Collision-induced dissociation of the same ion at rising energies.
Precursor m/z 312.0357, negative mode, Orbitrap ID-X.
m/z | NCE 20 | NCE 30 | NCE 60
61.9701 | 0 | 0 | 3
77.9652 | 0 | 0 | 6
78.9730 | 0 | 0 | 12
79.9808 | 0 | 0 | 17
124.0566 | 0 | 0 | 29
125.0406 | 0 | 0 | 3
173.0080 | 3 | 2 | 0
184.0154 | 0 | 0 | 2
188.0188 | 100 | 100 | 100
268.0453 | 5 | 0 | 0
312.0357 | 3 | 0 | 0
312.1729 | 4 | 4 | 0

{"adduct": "[M-H]-", "fragments": "188.0188 C7H7FNO2S-; 79.9808 H2NO2S-; 78.9730 HNO2S-", "formula": "C13H12FNO5S", "smiles": "O=C(O)c1ccc(CNS(=O)(=O)c2ccc(F)cc2C)o1"}
